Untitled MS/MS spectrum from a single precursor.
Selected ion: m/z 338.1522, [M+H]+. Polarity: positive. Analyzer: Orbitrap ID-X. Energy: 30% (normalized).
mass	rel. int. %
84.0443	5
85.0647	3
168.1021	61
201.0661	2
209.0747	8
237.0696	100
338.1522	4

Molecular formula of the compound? C16H23N3O3S
Annotation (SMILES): CC(C)c1cc(=O)n2c(n1)SCC2CC(=O)NCC1CCCO1
